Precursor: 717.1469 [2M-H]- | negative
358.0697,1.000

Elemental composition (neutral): C19H12F3NO3. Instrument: Bruker timsTOF Pro 2. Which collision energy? 40 eV. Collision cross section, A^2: 239.9.
